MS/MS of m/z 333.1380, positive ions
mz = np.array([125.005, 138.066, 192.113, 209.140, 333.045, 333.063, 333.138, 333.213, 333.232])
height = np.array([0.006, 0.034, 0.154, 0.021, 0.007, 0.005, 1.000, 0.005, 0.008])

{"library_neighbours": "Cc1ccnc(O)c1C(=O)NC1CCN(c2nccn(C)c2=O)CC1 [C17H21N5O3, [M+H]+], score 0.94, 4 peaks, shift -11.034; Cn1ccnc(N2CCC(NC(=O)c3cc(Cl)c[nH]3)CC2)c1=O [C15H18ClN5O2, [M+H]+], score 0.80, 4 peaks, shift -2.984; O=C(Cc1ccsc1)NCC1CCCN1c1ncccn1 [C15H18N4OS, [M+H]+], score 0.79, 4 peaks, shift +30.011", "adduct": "[M+H]+", "neutral_mass": "332.1307", "candidate_formulas": "C16H20N4O2S (+0.1 ppm), C14H22FN2O4P (+1.8 ppm), C11H21ClN8S (+2.7 ppm), C11H20F4N4OS (+4.0 ppm); 33 CHNOPSFCl formulas within 5 ppm", "formula": "C16H20N4O2S", "precursor_ion": "C16H21N4O2S+", "groups": "amide; piperidine; thiophene; pyrimidine", "smiles": "Cc1cc(=O)nc(N2CCC(NC(=O)Cc3cccs3)CC2)[nH]1", "instrument": "Orbitrap ID-X", "collision_energy": "20% (normalized)"}
